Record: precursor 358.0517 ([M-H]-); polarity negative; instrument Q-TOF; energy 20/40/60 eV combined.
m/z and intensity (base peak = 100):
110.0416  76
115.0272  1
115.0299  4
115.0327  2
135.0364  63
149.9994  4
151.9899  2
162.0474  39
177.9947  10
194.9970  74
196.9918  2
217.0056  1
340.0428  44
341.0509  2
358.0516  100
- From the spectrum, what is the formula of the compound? C16H11ClFN5O2
- What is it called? N-(2-carbamoyl-5-chlorophenyl)-2-(4-fluorophenyl)-2H-1,2,3-triazole-4-carboxamide
- SMILES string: NC(=O)c1ccc(Cl)cc1NC(=O)c1cnn(-c2ccc(F)cc2)n1
